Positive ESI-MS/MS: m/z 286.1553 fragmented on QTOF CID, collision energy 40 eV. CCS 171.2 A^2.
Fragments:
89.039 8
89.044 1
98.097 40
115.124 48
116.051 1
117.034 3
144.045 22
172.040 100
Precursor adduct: [M+H]+
Q: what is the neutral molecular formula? C16H19N3O2
Putative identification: 4-[3-(aminomethyl)piperidine-1-carbonyl]-1,2-dihydroisoquinolin-1-one
Which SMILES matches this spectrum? NCC1CCCN(C(=O)c2c[nH]c(=O)c3ccccc23)C1
